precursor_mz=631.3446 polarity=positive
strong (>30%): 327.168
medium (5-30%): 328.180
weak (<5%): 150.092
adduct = [2M+Na]+
formula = C17H24N2O3
fragments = 327.168 C17H24N2NaO3+
smiles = COC(=O)C1(CNC(=O)Cc2ccc(C)nc2)CCCCC1
instrument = Bruker timsTOF Pro 2
collision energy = 20/40/60 eV combined
